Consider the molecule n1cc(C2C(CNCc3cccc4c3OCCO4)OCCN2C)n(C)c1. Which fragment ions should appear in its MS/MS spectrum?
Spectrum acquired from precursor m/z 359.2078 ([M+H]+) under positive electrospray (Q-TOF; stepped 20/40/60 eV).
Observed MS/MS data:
120.0818/10.7;
130.0653/7.1;
140.0461/100.0;
164.1072/15.8;
196.1082/90.6;
359.2103/65.8
